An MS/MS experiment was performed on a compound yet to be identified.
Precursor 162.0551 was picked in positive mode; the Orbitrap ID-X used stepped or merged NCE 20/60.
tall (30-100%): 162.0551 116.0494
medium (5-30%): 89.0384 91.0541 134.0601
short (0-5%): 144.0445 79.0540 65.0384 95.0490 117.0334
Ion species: [M+H]+. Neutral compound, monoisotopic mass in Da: 161.0477. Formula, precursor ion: C9H8NO2+. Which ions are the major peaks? 144.0445 C9H6NO+; 134.0601 C8H8NO+; 116.0494 C8H6N+. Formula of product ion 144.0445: C9H6NO+. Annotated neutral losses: H2O (water) to 144.0445, CO (carbon monoxide) to 134.0601. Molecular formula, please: C9H7NO2. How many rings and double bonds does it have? 7. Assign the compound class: Isoquinolines and derivatives. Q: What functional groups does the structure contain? phenol; benzene ring; pyridine. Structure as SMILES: O=c1[nH]ccc2c(O)cccc12. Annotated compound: 1,5-isoquinolinediol.
